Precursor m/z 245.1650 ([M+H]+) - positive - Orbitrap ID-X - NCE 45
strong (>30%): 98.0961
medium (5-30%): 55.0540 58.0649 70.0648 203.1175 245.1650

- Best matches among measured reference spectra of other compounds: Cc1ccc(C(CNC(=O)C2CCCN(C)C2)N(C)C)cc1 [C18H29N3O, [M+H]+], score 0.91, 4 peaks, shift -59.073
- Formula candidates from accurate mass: C15H20N2O (+0.7 ppm), C12H21FN2O2 (-4.0 ppm)
- Which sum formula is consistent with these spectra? C15H20N2O
- Looking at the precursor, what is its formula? C15H21N2O+
- Major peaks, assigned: 203.1175 C12H15N2O+, 98.0961 C6H12N+, 70.0648 C4H8N+, 58.0649 C3H8N+, 55.0540 C4H7+
- Report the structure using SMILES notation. C=CCCN1CC2CC(C1)c1cccc(=O)n1C2
- Structure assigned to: Rhombifoline
- Reported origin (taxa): Sophora microphylla, Sophora franchetiana, Sophora chrysophylla, Spartium junceum, among others
